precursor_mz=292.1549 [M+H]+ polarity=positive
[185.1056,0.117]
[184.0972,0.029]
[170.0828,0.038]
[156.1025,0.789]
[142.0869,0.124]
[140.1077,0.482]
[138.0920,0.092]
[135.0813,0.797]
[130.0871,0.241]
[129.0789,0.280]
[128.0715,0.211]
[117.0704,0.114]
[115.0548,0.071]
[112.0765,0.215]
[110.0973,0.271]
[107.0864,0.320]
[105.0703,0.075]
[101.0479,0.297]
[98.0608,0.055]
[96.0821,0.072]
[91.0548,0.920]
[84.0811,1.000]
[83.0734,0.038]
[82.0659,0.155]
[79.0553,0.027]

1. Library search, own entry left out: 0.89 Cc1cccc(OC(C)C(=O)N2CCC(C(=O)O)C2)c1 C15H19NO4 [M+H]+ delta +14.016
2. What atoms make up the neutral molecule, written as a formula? C16H21NO4
3. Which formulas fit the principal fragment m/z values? 156.1025 C8H14NO2+, 140.1077 C8H14NO+, 135.0813 C9H11O+, 129.0789 C6H11NO2+, 107.0864 C8H11+, 101.0479 C4H7NO2+, 91.0548 C7H7+, 84.0811 C5H10N+
4. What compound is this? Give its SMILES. Cc1cccc(OC(C)C(=O)N2CCC(C)(C(=O)O)C2)c1
5. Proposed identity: 3-methyl-1-[2-(3-methylphenoxy)propanoyl]pyrrolidine-3-carboxylic acid
6. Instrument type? Bruker timsTOF Pro 2
7. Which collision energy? 40 eV
8. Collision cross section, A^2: 169.6
